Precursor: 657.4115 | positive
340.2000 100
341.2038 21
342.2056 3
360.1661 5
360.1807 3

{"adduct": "[2M+Na]+", "neutral_mass": "317.2103", "formula": "C18H27N3O2", "fragments": "340.2000 C18H27N3NaO2+", "smiles": "CC(C)=CC1C(C(=O)NC2CCOC2c2cnn(C)c2)C1(C)C", "instrument": "Bruker timsTOF Pro 2", "collision_energy": "40 eV", "ccs": "256.7"}
